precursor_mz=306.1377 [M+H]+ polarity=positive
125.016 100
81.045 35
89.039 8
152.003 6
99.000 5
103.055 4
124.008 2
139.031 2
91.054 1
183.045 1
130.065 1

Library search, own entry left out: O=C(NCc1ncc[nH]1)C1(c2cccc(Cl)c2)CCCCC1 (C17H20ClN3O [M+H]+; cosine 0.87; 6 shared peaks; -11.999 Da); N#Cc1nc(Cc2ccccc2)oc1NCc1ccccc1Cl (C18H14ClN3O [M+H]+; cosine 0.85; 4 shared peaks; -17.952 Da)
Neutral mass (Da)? 305.1295
Formula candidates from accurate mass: C16H20ClN3O (+3.1 ppm), C14H24FNOS2 (+6.8 ppm), C12H24N3O2PS (-7.4 ppm), C8H21F2N5O3S (-9.5 ppm); 29 CHNOPSFCl formulas within 10 ppm
Which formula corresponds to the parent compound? C16H20ClN3O
Are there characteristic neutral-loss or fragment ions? 125.016 = chlorobenzyl
Anyone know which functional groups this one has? amide; benzene ring; imidazole; aryl chloride
Structure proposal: CC(C)C(C(=O)N(C)Cc1c[nH]cn1)c1cccc(Cl)c1
Instrument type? Bruker timsTOF Pro 2
Energy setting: 60 eV
CCS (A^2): 172.4
